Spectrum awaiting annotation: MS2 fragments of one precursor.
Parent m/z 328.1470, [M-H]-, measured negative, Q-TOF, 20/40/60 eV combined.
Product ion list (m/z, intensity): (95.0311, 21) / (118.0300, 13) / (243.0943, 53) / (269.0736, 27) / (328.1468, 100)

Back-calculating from [M-H]-, 328.1470 + 1.0073 yields a neutral mass of 329.1543 Da.
Accurate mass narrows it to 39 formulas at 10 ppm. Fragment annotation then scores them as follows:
C18H20FN3O2 +1.0 ppm, 100%
C11H20FN9S -1.1 ppm, 100%
C13H21ClFN7 +3.6 ppm, 100%
C11H17F2N9O +5.7 ppm, 100%
C14H16FN9 +9.1 ppm, 100%
The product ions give C18H20FN3O2 and C14H16FN9 the same support; formula: C18H20FN3O2 (+1.0 ppm, RDBE 10).
MS2 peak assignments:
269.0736 C15H10FN2O2-, loss of C3H9N
243.0943 C14H12FN2O-, loss of C4H7NO
118.0300 C7H4NO-, loss of C11H15FN2O
95.0311 C6H4F-, loss of C12H15N3O2
Possible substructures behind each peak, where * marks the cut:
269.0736 *C(=O)NCc1cccc(NC(=O)c2ccc(F)cc2)c1
243.0943 *NCc1cccc(NC(=O)c2ccc(F)cc2)c1
95.0311 *c1ccc(F)cc1
Taken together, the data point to CC(C)NC(=O)NCc1cccc(NC(=O)c2ccc(F)cc2)c1 (C18H20FN3O2).
